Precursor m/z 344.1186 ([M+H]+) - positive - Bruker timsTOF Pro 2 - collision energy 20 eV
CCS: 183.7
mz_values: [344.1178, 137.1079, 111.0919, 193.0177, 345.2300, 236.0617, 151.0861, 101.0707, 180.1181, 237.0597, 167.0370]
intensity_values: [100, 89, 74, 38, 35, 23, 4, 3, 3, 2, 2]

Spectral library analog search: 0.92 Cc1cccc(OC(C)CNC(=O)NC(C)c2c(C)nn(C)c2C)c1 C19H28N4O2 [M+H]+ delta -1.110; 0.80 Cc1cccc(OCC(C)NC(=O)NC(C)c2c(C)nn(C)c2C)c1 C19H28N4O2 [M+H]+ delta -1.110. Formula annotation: C16H17N5O2S. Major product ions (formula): 236.0617 C9H10N5OS+, 193.0177 C7H5N4OS+. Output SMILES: Cc1cccc(OCCNC(=O)c2sc(-c3nnc[nH]3)nc2C)c1. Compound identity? 4-methyl-N-[2-(3-methylphenoxy)ethyl]-2-(4H-1,2,4-triazol-3-yl)-1,3-thiazole-5-carboxamide.
